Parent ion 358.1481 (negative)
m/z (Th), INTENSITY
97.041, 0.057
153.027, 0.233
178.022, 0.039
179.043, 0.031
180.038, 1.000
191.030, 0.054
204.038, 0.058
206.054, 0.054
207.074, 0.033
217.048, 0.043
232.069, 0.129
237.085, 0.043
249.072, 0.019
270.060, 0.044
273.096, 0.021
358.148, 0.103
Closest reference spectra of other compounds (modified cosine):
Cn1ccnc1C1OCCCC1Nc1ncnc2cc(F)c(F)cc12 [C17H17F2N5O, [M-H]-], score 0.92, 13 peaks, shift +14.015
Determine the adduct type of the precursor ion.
[M-H]-
Formulas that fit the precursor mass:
C18H19F2N5O (-1.1 ppm), C21H18FN5 (+2.1 ppm), C13H30NO6PS (+6.2 ppm), C17H27Cl2N3O (+6.3 ppm); 63 CHNOPSFCl formulas within 10 ppm
Formula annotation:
C18H19F2N5O
Number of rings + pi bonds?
11
Proposed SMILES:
CCn1ccnc1C1OCCCC1Nc1ncnc2cc(F)c(F)cc12
MS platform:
Bruker timsTOF Pro 2
Collision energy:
40 eV
Collision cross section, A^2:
182.4
